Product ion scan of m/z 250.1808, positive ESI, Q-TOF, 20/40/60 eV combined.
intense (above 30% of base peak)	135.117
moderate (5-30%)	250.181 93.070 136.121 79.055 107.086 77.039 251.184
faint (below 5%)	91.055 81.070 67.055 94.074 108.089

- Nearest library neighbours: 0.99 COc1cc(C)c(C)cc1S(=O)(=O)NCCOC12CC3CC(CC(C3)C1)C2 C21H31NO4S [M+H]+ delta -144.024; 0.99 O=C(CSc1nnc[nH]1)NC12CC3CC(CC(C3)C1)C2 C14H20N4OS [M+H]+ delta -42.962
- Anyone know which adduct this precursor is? [M+H]+
- Molecular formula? C15H23NO2
- What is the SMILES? O=C(NC12CC3CC(CC(C3)C1)C2)C1CCCO1
